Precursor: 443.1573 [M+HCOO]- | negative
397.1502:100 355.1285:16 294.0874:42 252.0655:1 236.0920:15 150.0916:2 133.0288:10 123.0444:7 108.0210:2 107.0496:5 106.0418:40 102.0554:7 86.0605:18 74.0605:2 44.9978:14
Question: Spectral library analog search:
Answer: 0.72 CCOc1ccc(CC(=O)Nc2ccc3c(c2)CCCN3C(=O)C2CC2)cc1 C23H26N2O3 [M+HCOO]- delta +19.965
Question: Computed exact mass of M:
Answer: 398.1590
Question: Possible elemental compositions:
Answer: C20H22N4O5 (+0.2 ppm), C18H30ClF2O3P (+0.5 ppm), C19H28FN2O2PS (-0.5 ppm), C15H28ClF5N2S (+2.3 ppm), C15H23ClN8O3 (+2.3 ppm); 59 CHNOPSFCl formulas within 5 ppm
Question: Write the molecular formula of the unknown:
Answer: C20H22N4O5
Question: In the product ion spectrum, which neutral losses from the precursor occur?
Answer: CH2O2 (formic acid from the adduct) to 397.1502
Question: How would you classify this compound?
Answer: Phenylpropanoids and polyketides / Depsides and depsidones
Question: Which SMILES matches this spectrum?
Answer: CN(C)C(=O)COC(=O)Cc1ccc(OC(=O)c2ccc(N=C(N)N)cc2)cc1
Question: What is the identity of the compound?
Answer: Camostat Mesilate
Question: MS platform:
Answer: Orbitrap ID-X
Question: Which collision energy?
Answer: NCE 15/20/60 merged
